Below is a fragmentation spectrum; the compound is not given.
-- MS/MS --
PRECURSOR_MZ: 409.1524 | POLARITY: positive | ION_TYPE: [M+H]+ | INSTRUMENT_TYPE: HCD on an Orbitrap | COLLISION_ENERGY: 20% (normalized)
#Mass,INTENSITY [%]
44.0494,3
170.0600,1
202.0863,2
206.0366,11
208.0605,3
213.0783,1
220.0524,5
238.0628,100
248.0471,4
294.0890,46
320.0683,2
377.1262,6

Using [M+H]+, the arithmetic 409.1524 - 1.0073 gives 408.1451 Da for M.
Of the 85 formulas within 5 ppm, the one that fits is C20H25ClN2O5 (-0.2 ppm, RDBE 9).
Given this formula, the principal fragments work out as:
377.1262 C19H22ClN2O4+, loss of methanol (CH4O)
294.0890 C15H17ClNO3+, loss of C5H9NO2
248.0471 C13H11ClNO2+, loss of C7H15NO3
238.0628 C12H13ClNO2+, loss of C8H13NO3
220.0524 C12H11ClNO+, loss of C8H15NO4
208.0605 C10H10NO4+, loss of C10H16ClNO
206.0366 C11H9ClNO+, loss of C9H17NO4
Fragment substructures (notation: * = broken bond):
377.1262 *C(=O)C1=C(C)NC(COCCN)=C(C(=O)OCC)C1c1ccccc1Cl
294.0890 *C(COCCN)=C(C(=O)OCC)C(*)c1ccccc1Cl
238.0628 *NC(C)=C(C(=O)OC)C(*)c1ccccc1Cl
Which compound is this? Levamlodipine, C20H25ClN2O5, SMILES CCOC(=O)C1=C(COCCN)NC(C)=C(C(=O)OC)C1c1ccccc1Cl.
Compound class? Pyridines and derivatives / Hydropyridines
